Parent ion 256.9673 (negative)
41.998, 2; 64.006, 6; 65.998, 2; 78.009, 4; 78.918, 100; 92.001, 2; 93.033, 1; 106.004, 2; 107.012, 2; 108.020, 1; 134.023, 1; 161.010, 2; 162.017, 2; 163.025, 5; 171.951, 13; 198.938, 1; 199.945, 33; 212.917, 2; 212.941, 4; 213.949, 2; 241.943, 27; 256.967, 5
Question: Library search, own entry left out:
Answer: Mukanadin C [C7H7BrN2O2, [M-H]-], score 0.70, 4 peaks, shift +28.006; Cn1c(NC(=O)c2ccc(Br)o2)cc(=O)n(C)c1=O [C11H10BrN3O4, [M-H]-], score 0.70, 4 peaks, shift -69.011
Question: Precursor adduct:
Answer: [M-H]-
Question: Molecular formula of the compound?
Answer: C7H7BrN4O2
Question: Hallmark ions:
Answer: 78.918 = bromide
Question: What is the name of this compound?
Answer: 8-Bromotheophylline
Question: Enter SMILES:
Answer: Cn1c(=O)n(C)c(=O)c2[nH]c(Br)nc21
Question: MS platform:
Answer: Orbitrap ID-X
Question: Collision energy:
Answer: NCE 60
